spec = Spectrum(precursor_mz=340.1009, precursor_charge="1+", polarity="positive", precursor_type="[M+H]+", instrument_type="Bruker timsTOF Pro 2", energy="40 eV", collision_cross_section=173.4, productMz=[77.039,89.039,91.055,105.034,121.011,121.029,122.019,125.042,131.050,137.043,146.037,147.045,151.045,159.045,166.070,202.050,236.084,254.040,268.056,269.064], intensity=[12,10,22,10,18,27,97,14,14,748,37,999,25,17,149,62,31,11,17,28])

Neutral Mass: 339.0929
Precursor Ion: C19H18NO3S+
Fragments: 202.050 C11H8NO3+; 166.070 C9H12NS+; 147.045 C9H7O2+; 137.043 C8H9S+; 122.019 C7H6S+
Formula: C19H17NO3S
Rdbe: 12
Smiles: CSc1ccc(CN(C)C(=O)c2cc(=O)c3ccccc3o2)cc1
